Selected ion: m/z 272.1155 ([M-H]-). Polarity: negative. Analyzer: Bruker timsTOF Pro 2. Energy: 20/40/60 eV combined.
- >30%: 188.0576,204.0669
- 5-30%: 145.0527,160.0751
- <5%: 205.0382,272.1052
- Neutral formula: C13H15N5O2
- Top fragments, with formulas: 188.0576 C8H6N5O-, 145.0527 C7H5N4-
- Degrees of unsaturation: 9
- SMILES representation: CC1(O)CC(NC(=O)c2ccnc(-n3cncn3)c2)C1
